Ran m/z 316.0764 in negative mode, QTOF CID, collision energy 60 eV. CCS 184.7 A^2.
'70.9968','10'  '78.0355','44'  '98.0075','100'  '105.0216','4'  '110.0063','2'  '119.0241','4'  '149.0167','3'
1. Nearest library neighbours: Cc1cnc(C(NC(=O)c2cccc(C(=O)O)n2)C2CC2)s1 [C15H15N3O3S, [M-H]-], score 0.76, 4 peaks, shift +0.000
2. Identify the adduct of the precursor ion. [M-H]-
3. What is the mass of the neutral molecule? 317.0834
4. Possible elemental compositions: C15H15N3O3S (+0.8 ppm), C14H17ClFNO4 (+2.1 ppm), C10H16ClN7OS (+3.5 ppm), C12H13F6NO2 (-4.3 ppm), C7H11F4N7O3 (-7.2 ppm); 61 CHNOPSFCl formulas within 10 ppm
5. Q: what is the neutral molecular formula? C15H15N3O3S
6. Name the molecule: 6-{[cyclopropyl(4-methyl-1,3-thiazol-2-yl)methyl]carbamoyl}pyridine-2-carboxylic acid
7. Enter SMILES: Cc1csc(C(NC(=O)c2cccc(C(=O)O)n2)C2CC2)n1
